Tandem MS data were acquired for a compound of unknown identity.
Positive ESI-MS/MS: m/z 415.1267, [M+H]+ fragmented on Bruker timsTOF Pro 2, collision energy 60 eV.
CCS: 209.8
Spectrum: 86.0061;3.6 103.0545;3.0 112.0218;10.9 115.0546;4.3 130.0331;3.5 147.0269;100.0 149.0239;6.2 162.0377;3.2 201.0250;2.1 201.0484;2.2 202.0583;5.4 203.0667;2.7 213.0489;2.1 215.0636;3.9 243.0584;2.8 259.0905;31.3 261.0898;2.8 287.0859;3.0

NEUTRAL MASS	414.1184
PRECURSOR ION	C20H23N4O2S2+
FRAGMENTS	287.0859 C15H15N2O2S+, 259.0905 C14H15N2OS+, 215.0636 C12H11N2S+, 162.0377 C9H8NS+, 112.0218 C5H6NS+, 86.0061 C3H4NS+
FORMULA	C20H22N4O2S2
RDBE	12
GROUPS	amide, aniline nitrogen, benzene ring, morpholine, thiazole
SMILES	c1(CNC(=O)Cc2sc(N3CCOCC3)nc2-c2ccccc2)ncc(C)s1
